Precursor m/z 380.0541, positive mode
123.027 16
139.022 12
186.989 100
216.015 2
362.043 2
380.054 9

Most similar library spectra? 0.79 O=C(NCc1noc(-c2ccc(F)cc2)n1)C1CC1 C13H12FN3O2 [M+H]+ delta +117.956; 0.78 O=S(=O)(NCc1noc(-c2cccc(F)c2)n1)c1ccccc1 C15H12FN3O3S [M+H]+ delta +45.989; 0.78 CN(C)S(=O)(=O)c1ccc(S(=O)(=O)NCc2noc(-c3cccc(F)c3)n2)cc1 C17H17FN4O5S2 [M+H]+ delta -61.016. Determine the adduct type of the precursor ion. [M+H]+. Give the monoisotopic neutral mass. 379.0461. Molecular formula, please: C16H14FN3O3S2. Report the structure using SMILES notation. CSc1ccc(S(=O)(=O)NCc2noc(-c3cccc(F)c3)n2)cc1. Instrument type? Bruker timsTOF Pro 2. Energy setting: 20 eV. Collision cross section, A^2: 187.3.
